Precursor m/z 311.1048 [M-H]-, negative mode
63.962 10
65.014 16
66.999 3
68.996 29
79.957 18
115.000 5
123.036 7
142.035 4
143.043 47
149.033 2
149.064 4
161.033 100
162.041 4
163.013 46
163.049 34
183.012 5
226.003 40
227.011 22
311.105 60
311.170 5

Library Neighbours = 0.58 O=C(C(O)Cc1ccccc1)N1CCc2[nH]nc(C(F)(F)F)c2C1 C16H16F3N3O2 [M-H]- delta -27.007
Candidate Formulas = C12H19F3N2O2S (+0.5 ppm), C10H22ClN4O3P (+0.9 ppm), C9H18ClFN6O3 (+2.5 ppm); 23 CHNOPSFCl formulas within 5 ppm
Formula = C12H19F3N2O2S
Fragments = 227.011 C6H6F3N2O2S-; 226.003 C6H5F3N2O2S-; 163.049 C6H6F3N2-; 161.033 C6H4F3N2-; 143.043 C6H5F2N2-; 123.036 C6H4FN2-; 68.996 CF3-; 63.962 O2S-
Groups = sulfone, pyrazole, trifluoromethyl
Smiles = CC(C)C(C)(C)S(=O)(=O)Cc1cc(C(F)(F)F)nn1C
Instrument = Orbitrap ID-X, MSn scans merged into one pseudo-MS2
Collision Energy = NCE 20/30/40/60 merged
